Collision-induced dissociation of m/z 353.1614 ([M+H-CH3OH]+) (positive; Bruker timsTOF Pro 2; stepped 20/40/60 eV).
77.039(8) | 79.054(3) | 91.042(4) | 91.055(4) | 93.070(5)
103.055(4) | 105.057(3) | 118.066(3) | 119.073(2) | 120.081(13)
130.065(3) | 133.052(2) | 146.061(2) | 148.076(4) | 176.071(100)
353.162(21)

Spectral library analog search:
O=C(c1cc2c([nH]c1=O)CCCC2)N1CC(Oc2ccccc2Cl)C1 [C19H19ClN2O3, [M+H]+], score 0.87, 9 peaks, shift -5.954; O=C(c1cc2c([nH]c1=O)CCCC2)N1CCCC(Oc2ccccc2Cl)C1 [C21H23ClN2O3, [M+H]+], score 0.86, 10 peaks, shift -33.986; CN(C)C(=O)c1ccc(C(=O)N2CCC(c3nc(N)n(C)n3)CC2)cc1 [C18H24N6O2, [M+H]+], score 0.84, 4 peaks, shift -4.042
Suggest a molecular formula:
C20H24N4O4
Assigned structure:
CCCc1c(C(=O)Nc2cccc(N3CCNC3=O)c2)[nH]c(C)c1C(=O)OC
Identify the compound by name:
methyl 2-methyl-5-{[3-(2-oxoimidazolidin-1-yl)phenyl]carbamoyl}-4-propyl-1H-pyrrole-3-carboxylate
